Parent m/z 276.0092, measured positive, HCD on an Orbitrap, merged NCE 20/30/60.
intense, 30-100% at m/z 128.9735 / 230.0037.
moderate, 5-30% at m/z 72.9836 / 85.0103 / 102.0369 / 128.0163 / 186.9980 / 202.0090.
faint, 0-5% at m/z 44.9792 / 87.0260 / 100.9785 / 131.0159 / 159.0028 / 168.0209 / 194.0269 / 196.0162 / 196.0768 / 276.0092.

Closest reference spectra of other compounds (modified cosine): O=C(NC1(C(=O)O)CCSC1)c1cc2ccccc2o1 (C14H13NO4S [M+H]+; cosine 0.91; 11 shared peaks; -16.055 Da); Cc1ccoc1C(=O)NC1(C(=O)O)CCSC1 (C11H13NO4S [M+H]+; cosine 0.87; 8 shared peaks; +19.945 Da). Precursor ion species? [M+H]+. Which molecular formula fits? C10H10ClNO4S. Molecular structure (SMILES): c1(C(=O)NC2(C(=O)O)CCSC2)ccc(Cl)o1.
